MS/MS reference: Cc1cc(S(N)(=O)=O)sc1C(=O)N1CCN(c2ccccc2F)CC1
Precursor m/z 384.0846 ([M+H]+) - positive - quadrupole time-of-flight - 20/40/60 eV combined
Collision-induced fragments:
Major: 203.979 [C6H6NO3S2+] 384.085 [C16H19FN3O3S2+] | Moderate: 186.952 [C6H3O3S2+] 122.990 [C6H3OS+] 94.995 [C5H3S+] 205.975 | Minor: 157.950 138.985
